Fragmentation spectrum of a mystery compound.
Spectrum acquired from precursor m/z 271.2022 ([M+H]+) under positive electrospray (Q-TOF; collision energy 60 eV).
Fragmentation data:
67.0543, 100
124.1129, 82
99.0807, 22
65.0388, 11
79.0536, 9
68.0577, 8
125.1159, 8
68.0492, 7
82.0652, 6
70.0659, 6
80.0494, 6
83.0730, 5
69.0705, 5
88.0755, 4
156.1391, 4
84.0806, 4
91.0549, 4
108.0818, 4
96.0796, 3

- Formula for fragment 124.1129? C8H14N+
- What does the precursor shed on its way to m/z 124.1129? C6H13NO3
- State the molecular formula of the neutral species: C14H26N2O3
- What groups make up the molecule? amide; methoxy; secondary amine; morpholine
- What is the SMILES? CCC(NC1CCCC1OC)C(=O)N1CCOCC1
